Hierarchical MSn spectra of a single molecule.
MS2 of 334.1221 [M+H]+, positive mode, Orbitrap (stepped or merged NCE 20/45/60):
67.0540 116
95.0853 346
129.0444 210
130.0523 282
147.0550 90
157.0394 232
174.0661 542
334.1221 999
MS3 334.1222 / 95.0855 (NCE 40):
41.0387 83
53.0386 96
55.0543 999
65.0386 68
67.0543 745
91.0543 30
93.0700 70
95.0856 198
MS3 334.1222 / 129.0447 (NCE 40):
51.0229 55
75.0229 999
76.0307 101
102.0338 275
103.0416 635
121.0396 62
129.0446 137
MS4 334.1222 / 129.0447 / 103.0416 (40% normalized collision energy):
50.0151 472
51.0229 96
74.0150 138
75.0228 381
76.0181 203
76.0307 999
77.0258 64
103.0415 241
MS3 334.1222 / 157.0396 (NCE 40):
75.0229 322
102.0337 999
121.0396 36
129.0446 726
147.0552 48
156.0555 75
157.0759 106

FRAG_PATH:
C16H20N3O3S+, minus C9H9N3O3S gives C7H11+
C16H20N3O3S+, minus C8H15NO3S gives C8H5N2+, minus CN gives C7H5N+
C16H20N3O3S+, minus C7H15NO2S gives C9H5N2O+
Formula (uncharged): C16H19N3O3S. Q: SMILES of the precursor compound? O=C(NC1CCS(=O)(=O)C(C)(C)C1)c1ccnc2ccncc12.
